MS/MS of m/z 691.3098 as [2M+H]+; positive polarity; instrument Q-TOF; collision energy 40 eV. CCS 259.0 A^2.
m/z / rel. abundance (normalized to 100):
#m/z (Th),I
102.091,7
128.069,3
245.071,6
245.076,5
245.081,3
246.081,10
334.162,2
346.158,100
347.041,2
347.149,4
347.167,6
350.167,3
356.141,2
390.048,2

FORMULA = C18H23N3O2S
SMILES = N1(C(=O)Nc2nc(C)c(Cc3cccc(C)c3)s2)CCC(O)CC1
